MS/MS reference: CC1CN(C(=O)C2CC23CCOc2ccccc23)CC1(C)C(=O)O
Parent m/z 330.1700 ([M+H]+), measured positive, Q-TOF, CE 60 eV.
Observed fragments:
tall [above 30% of base peak] | 91.0542 / 115.0548 / 131.0495 / 141.0703 / 144.0576
medium [5-30%] | 77.0386 / 98.0968 / 103.0551 / 117.0683 / 127.0545 / 128.0624 / 129.0701 / 131.0866 / 143.0493 / 151.0545 / 159.0801 / 168.0574 / 169.0657 / 187.0744
short [below 5%] | 139.0552
Ion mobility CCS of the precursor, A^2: 176.6
